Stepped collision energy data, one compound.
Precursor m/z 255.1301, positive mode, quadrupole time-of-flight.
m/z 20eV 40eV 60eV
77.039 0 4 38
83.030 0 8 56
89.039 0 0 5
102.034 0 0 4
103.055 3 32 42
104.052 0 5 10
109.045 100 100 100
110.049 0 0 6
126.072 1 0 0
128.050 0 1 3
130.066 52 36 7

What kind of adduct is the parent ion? [M+H]+
Peak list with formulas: 130.066 C9H8N+; 109.045 C7H6F+; 104.052 C7H6N+; 103.055 C8H7+; 77.039 C6H5+
Elemental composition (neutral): C16H15FN2
SMILES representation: CC(NCc1ccc(F)cc1)c1ccc(C#N)cc1
